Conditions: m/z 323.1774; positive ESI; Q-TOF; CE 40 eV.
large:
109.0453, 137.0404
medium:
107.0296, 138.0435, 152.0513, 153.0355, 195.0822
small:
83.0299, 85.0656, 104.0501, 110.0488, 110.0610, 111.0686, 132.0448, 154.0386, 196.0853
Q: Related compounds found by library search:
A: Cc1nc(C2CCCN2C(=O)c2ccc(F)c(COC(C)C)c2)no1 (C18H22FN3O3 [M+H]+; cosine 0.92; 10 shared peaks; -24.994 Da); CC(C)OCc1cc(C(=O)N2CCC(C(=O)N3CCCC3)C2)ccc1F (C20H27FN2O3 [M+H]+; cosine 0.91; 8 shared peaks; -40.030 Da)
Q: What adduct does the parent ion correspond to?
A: [M+H]+
Q: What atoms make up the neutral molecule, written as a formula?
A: C17H23FN2O3
Q: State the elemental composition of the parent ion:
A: C17H24FN2O3+
Q: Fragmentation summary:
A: 195.0822 C11H12FO2+, 153.0355 C8H6FO2+, 152.0513 C8H7FNO+, 137.0404 C8H6FO+, 109.0453 C7H6F+
Q: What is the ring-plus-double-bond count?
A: 7
Q: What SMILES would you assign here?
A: CC(C)OCc1cc(C(=O)NC2CCC(=O)NC2C)ccc1F
